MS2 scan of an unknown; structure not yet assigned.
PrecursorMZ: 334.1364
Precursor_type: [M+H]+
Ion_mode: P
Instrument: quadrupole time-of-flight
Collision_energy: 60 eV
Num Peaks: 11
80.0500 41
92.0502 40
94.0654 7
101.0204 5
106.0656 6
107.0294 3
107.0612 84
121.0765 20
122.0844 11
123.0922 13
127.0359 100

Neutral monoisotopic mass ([M+H]+): 334.1364 - 1.0073 = 333.1291 Da
Of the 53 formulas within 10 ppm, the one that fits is C17H17F2N3O2 (+0.7 ppm, RDBE 10).
Fragment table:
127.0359 C7H5F2+, loss of C10H13N3O2
123.0922 C7H11N2+, loss of C10H7F2NO2
121.0765 C7H9N2+, loss of C10H9F2NO2
94.0654 C6H8N+, loss of C11H10F2N2O2
80.0500 C5H6N+, loss of C12H12F2N2O2
So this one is 2-(2,6-difluorophenyl)-N-({methyl[(pyridin-4-yl)methyl]carbamoyl}methyl)acetamide, C17H17F2N3O2, with SMILES CN(Cc1ccncc1)C(=O)CNC(=O)Cc1c(F)cccc1F.
